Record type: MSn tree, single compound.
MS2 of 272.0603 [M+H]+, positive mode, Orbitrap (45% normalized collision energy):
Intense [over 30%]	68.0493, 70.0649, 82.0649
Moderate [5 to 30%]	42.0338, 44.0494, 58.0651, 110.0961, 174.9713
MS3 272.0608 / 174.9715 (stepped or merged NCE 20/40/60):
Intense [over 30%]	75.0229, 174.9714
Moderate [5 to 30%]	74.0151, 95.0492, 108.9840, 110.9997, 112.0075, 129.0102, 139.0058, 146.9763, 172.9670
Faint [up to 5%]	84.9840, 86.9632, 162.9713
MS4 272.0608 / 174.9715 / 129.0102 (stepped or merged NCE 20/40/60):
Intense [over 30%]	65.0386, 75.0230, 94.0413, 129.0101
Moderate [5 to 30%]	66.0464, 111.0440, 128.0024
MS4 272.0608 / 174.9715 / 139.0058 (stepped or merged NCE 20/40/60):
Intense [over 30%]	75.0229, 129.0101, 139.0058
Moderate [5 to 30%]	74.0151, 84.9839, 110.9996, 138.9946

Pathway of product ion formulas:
C13H16Cl2NO+, minus C6H11N gives C7H5Cl2O+
1. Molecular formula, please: C13H15Cl2NO
2. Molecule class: Halobenzenes
3. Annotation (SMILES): C#CCN(C)CCCOc1ccc(Cl)cc1Cl
4. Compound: Clorgiline
